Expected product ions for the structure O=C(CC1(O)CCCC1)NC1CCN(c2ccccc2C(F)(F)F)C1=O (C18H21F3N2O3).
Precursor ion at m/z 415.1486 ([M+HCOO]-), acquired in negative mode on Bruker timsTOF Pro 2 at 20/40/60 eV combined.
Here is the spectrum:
369.143/100
285.086/88
112.040/38
160.038/8
186.053/4
84.045/3
